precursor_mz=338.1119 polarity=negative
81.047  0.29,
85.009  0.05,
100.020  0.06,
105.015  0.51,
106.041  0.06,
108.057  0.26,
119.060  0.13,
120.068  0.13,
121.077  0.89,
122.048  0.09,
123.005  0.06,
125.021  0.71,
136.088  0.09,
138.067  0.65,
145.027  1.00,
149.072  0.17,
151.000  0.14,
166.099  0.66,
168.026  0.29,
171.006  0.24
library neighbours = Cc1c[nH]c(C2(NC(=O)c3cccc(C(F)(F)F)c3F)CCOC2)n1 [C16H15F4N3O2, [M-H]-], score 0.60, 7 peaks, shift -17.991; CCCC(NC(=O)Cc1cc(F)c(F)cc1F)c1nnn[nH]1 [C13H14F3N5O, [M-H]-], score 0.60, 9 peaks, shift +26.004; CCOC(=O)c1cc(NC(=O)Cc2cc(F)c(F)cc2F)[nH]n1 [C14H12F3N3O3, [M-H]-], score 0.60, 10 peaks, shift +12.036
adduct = [M-H]-
neutral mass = 339.1195
candidate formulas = C16H16F3N3O2 (-0.8 ppm), C11H17ClF3N7 (+1.7 ppm), C11H14FN9O3 (-3.5 ppm), C14H21F3NO3P (-5.7 ppm), C8H17F4N5O5 (+7.7 ppm); 62 CHNOPSFCl formulas within 10 ppm
formula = C16H16F3N3O2
fragments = 145.027 C7H4F3-; 125.021 C7H3F2-; 121.077 C7H9N2-
smiles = Cc1c[nH]c(C2(NC(=O)Cc3cc(F)c(F)cc3F)CCOC2)n1
name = N-[3-(4-methyl-1H-imidazol-2-yl)oxolan-3-yl]-2-(2,4,5-trifluorophenyl)acetamide
instrument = Bruker timsTOF Pro 2
collision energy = 60 eV
ccs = 176.1
